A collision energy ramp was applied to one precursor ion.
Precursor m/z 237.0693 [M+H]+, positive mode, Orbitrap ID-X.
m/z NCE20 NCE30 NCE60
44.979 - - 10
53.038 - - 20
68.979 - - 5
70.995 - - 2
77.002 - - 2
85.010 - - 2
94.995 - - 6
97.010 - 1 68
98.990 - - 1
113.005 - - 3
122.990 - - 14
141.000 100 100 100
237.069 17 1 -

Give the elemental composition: C11H12N2O2S. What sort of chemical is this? Thiophenes / Thiophene carboxylic acids and derivatives. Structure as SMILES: Cc1cc(C)n(Cc2csc(C(=O)O)c2)n1.
